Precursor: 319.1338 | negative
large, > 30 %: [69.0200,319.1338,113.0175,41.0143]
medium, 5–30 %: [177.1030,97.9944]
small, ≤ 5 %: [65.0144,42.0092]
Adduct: [M-H]-
Formula: C14H20N6OS
Precursor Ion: C14H19N6OS-
Fragments: 113.0175 C4H5N2S-; 97.9944 C3H2N2S-; 69.0200 CHN4-
Rdbe: 8
Groups: amide, thiazole
Smiles: Cc1cnc(NC(=O)CC2(Cn3cnnn3)CCCCC2)s1
Instrument: Orbitrap ID-X, MSn scans merged into one pseudo-MS2
Collision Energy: stepped or merged NCE 20/30/40/60
